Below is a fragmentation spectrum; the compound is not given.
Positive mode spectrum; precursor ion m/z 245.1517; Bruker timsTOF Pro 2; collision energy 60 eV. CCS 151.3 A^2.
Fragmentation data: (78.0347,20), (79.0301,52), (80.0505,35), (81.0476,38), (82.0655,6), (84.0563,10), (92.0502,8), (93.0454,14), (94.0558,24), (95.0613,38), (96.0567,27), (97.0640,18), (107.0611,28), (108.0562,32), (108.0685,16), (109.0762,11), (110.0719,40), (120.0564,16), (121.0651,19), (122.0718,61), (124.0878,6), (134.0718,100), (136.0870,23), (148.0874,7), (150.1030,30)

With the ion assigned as [M+H]+, the free molecule has mass 245.1517 - 1.0073 = 244.1444.
Searched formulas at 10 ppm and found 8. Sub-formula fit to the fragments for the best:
C9H17FN6O -1.5 ppm, 73%
C12H16N6 +3.2 ppm, 91%
C11H21ClN4 -4.3 ppm, 33%
C12H16N6 accounts for the largest share of fragment intensity and is selected (+3.2 ppm, RDBE 8).
How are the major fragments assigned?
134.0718 C7H8N3+, loss of C5H9N3
122.0718 C6H8N3+, loss of C6H9N3
110.0719 C5H8N3+, loss of C7H9N3
108.0562 C5H6N3+, loss of C7H11N3
95.0613 C5H7N2+, loss of C7H10N4
80.0505 C5H6N+, loss of C7H11N5
79.0301 C4H3N2+, loss of C8H14N4
Substructure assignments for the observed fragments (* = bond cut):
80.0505 *C1CCCN(*)C1
79.0301 *c1ncccn1
Formula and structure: C12H16N6; C1C(c2nncn2C)CCCN1c1ncccn1
